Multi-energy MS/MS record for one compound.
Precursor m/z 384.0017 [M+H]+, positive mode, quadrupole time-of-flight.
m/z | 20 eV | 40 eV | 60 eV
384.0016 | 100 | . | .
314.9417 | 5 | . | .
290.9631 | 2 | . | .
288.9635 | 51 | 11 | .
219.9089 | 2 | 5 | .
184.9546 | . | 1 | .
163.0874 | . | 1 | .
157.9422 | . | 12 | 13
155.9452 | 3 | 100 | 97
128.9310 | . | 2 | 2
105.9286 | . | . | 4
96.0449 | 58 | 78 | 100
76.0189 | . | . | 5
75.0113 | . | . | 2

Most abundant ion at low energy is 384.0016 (C14H15BrN3O3S+); at high energy it is 96.0449 (C5H6NO+).
Q: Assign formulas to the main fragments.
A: 288.9635 C9H10BrN2O2S+, 155.9452 C5H3BrN+, 96.0449 C5H6NO+
Q: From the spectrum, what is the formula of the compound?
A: C14H14BrN3O3S
Q: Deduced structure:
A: O=S(=O)(c1cncc(Br)c1)N1CCC(Oc2ccncc2)C1
